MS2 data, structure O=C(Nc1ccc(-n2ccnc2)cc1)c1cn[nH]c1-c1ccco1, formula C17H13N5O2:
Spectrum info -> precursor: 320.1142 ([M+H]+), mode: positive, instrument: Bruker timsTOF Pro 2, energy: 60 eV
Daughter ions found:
mz = [78.0342, 104.0501, 106.0659, 116.0501, 117.0576, 119.0608, 131.0609, 132.0690, 133.0408, 134.0244, 143.0612, 145.0404, 159.0798, 160.0876, 161.0352, 186.0665]
i = [19, 22, 27, 44, 35, 45, 56, 100, 20, 28, 18, 26, 35, 71, 52, 51]
ann = ["", "C7H6N+", "", "", "", "C7H7N2+", "", "", "C7H5N2O+", "", "C9H7N2+", "C8H5N2O+", "", "C9H10N3+", "C8H5N2O2+", "C10H8N3O+"]
Collision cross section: 183.4
